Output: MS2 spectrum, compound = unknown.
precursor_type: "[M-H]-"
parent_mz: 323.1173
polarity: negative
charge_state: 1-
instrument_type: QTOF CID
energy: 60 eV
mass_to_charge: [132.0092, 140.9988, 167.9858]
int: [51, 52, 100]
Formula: C16H21ClN2O3
Name: N-(5-chloro-2-methoxyphenyl)-2-cyclopentyl-2-acetamidoacetamide
Smiles: COc1ccc(Cl)cc1NC(=O)C(NC(C)=O)C1CCCC1
